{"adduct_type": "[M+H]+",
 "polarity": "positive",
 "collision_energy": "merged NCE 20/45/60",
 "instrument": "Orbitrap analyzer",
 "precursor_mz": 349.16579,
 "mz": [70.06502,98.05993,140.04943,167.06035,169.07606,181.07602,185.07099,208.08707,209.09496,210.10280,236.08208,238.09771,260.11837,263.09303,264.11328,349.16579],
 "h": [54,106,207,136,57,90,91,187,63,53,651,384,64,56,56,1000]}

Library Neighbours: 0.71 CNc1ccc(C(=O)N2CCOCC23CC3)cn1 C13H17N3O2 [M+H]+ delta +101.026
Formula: C20H20N4O2
Smiles: C1CN(C(=O)c2cnc3c(c2)c(C)nn3-c2ccccc2)C2(CC2)CO1
